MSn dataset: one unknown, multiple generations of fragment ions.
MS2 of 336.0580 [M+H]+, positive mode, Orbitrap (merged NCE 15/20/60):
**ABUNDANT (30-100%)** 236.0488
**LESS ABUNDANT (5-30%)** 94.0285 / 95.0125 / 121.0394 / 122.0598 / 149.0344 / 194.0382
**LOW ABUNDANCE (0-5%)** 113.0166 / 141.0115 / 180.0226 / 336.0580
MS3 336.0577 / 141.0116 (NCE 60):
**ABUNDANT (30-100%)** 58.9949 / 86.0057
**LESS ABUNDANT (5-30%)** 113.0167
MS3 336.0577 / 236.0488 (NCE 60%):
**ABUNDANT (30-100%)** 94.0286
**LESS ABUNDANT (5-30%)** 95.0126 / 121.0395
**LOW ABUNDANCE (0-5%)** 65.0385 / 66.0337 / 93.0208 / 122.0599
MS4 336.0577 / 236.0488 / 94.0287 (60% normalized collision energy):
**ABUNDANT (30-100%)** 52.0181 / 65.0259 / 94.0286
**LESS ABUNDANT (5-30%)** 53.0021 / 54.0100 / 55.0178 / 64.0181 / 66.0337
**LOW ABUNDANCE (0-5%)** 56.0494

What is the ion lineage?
C13H14N5O2S2+, minus C8H9N3OS gives C5H5N2OS+
C13H14N5O2S2+, minus C3H4N2S gives C10H10N3O2S+
1. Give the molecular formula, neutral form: C13H13N5O2S2
2. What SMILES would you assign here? CCn1c(SCC(=O)Nc2nccs2)nnc1-c1ccco1
